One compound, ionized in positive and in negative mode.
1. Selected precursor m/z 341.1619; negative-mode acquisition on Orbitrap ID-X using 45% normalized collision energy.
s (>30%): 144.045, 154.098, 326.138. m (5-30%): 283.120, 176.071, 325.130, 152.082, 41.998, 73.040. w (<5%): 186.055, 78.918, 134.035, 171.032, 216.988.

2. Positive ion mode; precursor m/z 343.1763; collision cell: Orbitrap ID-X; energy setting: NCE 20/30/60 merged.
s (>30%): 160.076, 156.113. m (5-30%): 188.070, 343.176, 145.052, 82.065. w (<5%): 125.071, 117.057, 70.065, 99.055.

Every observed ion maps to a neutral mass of 342.1692 from 341.1619 as [M-H]-; 342.1690 from 343.1763 as [M+H]+.
{"formula": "C18H22N4O3", "fragments": "from the [M+H]+ precursor, 188.070 C11H10NO2+, 160.076 C10H10NO+, 156.113 C7H14N3O+, 145.052 C9H7NO+, 82.065 C5H8N+", "smiles": "COc1ccc2[nH]cc(CC(=O)N3CCC4C(C3)NC(=O)N4C)c2c1"}
